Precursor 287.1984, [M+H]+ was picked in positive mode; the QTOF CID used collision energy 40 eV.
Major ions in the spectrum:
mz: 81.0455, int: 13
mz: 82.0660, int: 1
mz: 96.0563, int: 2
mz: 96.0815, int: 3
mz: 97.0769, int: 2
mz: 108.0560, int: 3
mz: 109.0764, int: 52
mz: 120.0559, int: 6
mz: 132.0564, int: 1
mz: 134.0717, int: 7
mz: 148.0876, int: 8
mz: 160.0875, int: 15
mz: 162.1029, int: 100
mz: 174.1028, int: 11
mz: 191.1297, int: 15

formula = C15H22N6
groups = secondary amine; aniline nitrogen; pyrrolidine; imidazole
smiles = CCn1ccnc1CNCC1CCCN1c1cccnn1
